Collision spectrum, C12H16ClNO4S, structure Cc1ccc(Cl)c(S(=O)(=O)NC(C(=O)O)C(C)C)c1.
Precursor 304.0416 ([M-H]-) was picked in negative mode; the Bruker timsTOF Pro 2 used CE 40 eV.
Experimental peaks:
strong (>30%): 140.0274 203.9888 [C7H7ClNO2S-]
medium (5-30%): 77.9660 [NO2S-] 98.9312 104.0507 188.9782 [C7H6ClO2S-]
weak (<5%): 125.0163 [C7H6Cl-] 168.0128 [C7H6NO2S-]
